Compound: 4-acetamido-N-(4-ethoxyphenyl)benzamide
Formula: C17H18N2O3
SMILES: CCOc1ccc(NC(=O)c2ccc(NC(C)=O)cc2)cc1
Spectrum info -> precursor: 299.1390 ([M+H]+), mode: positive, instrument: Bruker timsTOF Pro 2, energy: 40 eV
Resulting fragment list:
x:120.045 int:100
x:162.055 int:23
x:121.029 int:14
x:92.049 int:9
x:94.065 int:4
x:108.044 int:3
x:136.075 int:2
